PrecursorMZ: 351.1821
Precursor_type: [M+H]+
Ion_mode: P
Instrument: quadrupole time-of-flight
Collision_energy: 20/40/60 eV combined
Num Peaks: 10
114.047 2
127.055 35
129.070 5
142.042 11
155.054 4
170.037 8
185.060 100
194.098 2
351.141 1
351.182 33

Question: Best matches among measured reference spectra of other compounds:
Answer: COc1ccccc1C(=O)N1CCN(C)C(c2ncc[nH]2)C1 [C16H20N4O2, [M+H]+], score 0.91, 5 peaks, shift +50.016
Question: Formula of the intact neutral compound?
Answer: C20H22N4O2
Question: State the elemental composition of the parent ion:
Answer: C20H23N4O2+
Question: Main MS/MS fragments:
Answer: 185.060 C12H9O2+, 129.070 C10H9+, 127.055 C10H7+
Question: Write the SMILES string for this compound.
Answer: COc1cc2ccccc2cc1C(=O)N1CCCC(c2nncn2C)C1
